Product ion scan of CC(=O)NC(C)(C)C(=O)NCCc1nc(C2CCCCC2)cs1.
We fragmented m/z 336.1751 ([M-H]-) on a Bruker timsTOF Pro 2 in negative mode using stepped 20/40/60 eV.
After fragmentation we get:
strong (>30%): 180.086 [C10H14NS-] 143.083 [C6H11N2O2-] 101.073 [C4H9N2O-]
medium (5-30%): 336.175 [C17H26N3O2S-] 96.999 [C4H3NS-]
weak (<5%): 125.073 [C6H9N2O-]
